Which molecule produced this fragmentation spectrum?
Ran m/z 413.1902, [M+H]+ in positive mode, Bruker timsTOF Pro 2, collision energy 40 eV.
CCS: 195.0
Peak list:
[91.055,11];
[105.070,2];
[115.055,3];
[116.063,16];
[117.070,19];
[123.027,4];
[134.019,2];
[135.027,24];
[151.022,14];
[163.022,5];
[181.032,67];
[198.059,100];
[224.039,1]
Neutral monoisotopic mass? 412.1821. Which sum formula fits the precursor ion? C23H29N2O3S+. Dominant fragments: 198.059 C9H12NO2S+; 181.032 C9H9O2S+; 135.027 C8H7S+. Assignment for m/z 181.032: C9H9O2S+. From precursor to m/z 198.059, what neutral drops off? C14H17NO. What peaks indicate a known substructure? 91.055 = benzyl/tropylium. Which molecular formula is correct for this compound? C23H28N2O3S. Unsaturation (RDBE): 11. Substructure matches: urea; benzene ring. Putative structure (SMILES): O=C(NCC1CS(=O)(=O)c2ccccc21)NC1CCCC(c2ccccc2)CC1.
